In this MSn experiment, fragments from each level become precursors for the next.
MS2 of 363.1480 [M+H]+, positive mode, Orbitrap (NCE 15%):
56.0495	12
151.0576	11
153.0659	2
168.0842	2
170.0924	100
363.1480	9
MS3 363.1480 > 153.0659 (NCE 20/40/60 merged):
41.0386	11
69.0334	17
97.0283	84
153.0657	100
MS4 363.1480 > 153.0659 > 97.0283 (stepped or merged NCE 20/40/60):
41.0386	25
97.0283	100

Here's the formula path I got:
C17H23N4O3S+ -(C10H14N2OS)-> C7H9N2O2+ -(C2H4N2)-> C5H5O2+
Q: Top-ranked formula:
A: C17H22N4O3S
Q: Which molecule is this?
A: rac-3-[(2R,3S)-2-(3-methyl-1,2,4-oxadiazol-5-yl)oxolan-3-yl]-1-({3-[(methylsulfanyl)methyl]phenyl}methyl)urea
Q: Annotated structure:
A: N(Cc1cccc(CSC)c1)C(=O)NC1CCOC1c1nc(C)no1
